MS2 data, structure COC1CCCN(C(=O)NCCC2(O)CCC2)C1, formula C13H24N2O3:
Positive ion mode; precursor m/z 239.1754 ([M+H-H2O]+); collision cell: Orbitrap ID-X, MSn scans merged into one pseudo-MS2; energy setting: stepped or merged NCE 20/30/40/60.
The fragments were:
m_z = [42.0338,55.0542,56.0495,67.0542,70.0651,79.0544,81.0698,82.0650,84.0807,110.0600,116.1068,128.0704,142.0861,171.1128,239.1755];
ab = [16,9,26,8,34,7,5,16,71,5,35,20,100,25,93];
assignment = ["C2H4N+","C4H7+","C3H6N+","C5H7+","C4H8N+","C6H7+","C6H9+","C5H8N+","C5H10N+","C6H8NO+","C6H14NO+","C6H10NO2+","C7H12NO2+","C8H15N2O2+","C13H23N2O2+"]
